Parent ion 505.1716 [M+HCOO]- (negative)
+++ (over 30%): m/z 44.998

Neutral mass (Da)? 460.1733. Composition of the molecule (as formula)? C24H28O9. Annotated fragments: 44.998 CHO2-. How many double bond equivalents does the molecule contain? 11. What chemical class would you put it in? Terpene lactones. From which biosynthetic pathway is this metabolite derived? Terpenoids / Diterpenoids / Colensane and Clerodane diterpenoids. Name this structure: Teucryeminone. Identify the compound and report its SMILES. C12(CO1)C(OC(C)=O)CCC1C3(CC(c4ccoc4)OC3=O)C(C)CC(=O)C12COC(C)=O. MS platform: Orbitrap ID-X. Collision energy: NCE 20%.
